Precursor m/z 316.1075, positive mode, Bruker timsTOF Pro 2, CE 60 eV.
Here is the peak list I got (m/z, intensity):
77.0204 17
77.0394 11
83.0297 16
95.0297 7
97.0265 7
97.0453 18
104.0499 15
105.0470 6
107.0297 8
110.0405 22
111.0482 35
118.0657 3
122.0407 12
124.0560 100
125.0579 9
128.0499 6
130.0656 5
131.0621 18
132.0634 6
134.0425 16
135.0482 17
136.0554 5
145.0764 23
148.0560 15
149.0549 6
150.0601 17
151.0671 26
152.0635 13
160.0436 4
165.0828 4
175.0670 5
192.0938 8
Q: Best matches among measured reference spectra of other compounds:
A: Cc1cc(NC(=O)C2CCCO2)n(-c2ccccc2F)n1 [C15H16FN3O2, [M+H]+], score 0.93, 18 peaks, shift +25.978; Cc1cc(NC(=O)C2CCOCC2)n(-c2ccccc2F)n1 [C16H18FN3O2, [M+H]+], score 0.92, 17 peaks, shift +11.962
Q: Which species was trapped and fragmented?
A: [M+H]+
Q: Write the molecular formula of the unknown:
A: C14H13F4N3O
Q: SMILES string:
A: Cc1cc(NC(=O)CCC(F)(F)F)n(-c2ccccc2F)n1
